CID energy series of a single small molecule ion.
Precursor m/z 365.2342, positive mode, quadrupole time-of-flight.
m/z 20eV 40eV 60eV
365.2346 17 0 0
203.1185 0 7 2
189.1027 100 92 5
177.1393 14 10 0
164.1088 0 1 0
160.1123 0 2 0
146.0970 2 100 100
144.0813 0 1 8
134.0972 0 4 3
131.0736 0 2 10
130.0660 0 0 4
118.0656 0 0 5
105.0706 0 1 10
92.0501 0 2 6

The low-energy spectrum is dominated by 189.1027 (C11H13N2O+), the high-energy spectrum by 146.0970 (C10H12N+).
Identify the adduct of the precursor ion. [M+H]+. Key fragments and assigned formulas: 189.1027 C11H13N2O+, 177.1393 C11H17N2+, 146.0970 C10H12N+, 105.0706 C8H9+. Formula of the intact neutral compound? C22H28N4O. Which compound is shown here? 4-[(pyridin-3-yl)methyl]-N-[(5,6,7,8-tetrahydroquinolin-2-yl)methyl]piperidine-1-carboxamide. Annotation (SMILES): O=C(NCc1ccc2c(n1)CCCC2)N1CCC(Cc2cccnc2)CC1.
